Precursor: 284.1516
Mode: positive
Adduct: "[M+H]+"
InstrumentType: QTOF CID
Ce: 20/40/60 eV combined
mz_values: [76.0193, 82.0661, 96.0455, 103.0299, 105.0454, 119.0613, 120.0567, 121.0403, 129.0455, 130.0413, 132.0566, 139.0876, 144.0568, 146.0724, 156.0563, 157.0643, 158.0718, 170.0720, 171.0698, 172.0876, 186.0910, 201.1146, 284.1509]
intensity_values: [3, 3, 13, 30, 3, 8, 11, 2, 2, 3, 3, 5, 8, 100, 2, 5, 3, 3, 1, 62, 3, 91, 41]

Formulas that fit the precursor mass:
C15H17N5O (+3.6 ppm), C9H19F2N5O3 (-4.5 ppm), C10H23FN3O3P (-6.3 ppm), C12H23F2NO2S (+9.1 ppm); 18 CHNOPSFCl formulas within 10 ppm
Provide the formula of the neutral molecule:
C15H17N5O
Peak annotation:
201.1146 C11H13N4+; 172.0876 C10H10N3+; 146.0724 C8H8N3+; 144.0568 C8H6N3+; 120.0567 C6H6N3+; 119.0613 C7H7N2+; 103.0299 C6H3N2+; 96.0455 C5H6NO+
Rings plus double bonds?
10
What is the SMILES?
Cc1cc(CN2CCN(c3ccc(C#N)cn3)CC2)on1
